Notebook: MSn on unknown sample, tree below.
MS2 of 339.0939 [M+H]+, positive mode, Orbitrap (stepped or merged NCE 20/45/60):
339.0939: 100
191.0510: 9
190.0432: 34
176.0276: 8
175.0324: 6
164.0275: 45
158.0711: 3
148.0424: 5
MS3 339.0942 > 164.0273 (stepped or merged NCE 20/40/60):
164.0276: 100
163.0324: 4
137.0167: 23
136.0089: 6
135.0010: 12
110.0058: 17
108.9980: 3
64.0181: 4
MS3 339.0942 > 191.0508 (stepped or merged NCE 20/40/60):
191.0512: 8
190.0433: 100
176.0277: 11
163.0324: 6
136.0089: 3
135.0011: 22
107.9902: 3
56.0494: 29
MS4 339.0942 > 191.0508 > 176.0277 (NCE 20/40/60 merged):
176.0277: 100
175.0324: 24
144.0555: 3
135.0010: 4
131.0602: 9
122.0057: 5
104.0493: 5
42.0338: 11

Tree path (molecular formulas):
C14H19N4O2S2+ -(C7H13NO2S)-> C7H6N3S+
C14H19N4O2S2+ -(C5H10NO2S)-> C9H9N3S+ -(CH3)-> C8H6N3S+
Q: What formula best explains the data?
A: C14H18N4O2S2
Q: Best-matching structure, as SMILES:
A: CN(CC1CN(c2ncnc3ccsc23)C1)S(=O)(=O)C1CC1
